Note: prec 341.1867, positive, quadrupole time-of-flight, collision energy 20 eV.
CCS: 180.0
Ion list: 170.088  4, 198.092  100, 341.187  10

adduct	[M+H]+
neutral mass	340.1787
formula	C20H24N2O3
fragments	198.092 C13H12NO+
groups	ester; amide; methoxy; benzene ring; piperidine
name	methyl 1-[1-(2-phenylethyl)-1H-pyrrole-2-carbonyl]piperidine-4-carboxylate
smiles	N1(C(=O)c2cccn2CCc2ccccc2)CCC(C(=O)OC)CC1
